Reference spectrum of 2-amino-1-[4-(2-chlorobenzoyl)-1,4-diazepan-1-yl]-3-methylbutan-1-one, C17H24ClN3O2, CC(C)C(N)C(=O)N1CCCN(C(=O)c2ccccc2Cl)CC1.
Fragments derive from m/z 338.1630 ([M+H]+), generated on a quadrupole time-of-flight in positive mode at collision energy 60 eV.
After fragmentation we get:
{"mzs": [138.9954, 111.0005, 72.0813, 75.0234],
 "intensities": [1.00, 0.30, 0.17, 0.03],
 "label": ["C7H4ClO+", "C6H4Cl+", "C4H10N+", "C6H3+"]}
CCS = 173.5
